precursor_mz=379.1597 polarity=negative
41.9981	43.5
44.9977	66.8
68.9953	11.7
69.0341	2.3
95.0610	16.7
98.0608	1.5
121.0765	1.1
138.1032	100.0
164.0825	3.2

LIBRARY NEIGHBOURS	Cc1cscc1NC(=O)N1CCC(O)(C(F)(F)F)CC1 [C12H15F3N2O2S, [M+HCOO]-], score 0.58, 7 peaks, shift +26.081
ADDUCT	[M+HCOO]-
FORMULA	C14H21F3N4O2
SMILES	N(C(=O)N1CCC(O)(C(F)(F)F)CC1)C(C)Cc1cc(C)[nH]n1
INSTRUMENT	Orbitrap ID-X
COLLISION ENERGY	NCE 60%
